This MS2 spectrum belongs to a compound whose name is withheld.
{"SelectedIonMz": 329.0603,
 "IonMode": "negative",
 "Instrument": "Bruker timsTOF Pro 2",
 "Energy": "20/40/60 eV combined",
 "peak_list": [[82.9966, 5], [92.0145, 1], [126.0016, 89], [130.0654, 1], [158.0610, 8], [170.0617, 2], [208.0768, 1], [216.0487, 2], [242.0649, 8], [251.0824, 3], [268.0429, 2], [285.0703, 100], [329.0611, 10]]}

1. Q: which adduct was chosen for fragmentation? [M-H]-
2. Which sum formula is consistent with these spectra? C16H14N2O4S
3. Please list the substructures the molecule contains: carboxylic acid; amide; benzene ring; thiophene
4. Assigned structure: NC(=O)c1ccc(C(=O)N2Cc3ccccc3CC2C(=O)O)s1
5. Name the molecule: 2-(5-carbamoylthiophene-2-carbonyl)-1,2,3,4-tetrahydroisoquinoline-3-carboxylic acid
